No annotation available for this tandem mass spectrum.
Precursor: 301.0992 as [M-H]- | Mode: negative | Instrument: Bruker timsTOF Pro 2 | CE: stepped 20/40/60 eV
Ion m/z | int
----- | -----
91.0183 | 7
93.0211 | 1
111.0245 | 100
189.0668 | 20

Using [M-H]-, the arithmetic 301.0992 + 1.0073 gives 302.1065 Da for M.
formula_candidates=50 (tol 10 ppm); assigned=C16H15FN2O3; error=-0.6 ppm; rdbe=10
Product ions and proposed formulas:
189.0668 C10H9N2O2-, loss of C6H5FO
91.0183 C6H3O-, loss of C10H11FN2O2
We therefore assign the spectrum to O=C(c1cccnc1O)N1CCC(Oc2cccc(F)c2)C1, a compound of formula C16H15FN2O3.
